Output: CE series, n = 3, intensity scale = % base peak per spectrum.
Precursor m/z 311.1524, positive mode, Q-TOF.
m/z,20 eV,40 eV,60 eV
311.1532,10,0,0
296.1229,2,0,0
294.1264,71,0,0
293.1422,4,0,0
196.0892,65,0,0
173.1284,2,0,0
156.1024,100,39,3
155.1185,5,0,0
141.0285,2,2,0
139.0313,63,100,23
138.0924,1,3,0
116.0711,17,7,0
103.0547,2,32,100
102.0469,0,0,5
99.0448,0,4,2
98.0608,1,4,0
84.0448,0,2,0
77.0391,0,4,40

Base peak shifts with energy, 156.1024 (C8H14NO2+) first, then 103.0547 (C8H7+) at the top of the ramp.
ADDUCT: [M+H]+
FRAGMENTS: 294.1264 C16H21ClNO2+, 196.0892 C11H15ClN+, 156.1024 C8H14NO2+, 139.0313 C8H8Cl+, 116.0711 C5H10NO2+, 103.0547 C8H7+, 77.0391 C6H5+
FORMULA: C16H23ClN2O2
NAME: 4-amino-N-[1-(2-chlorophenyl)ethyl]-N-cyclopropyl-3-(hydroxymethyl)butanamide
SMILES: CC(c1ccccc1Cl)N(C(=O)CC(CN)CO)C1CC1
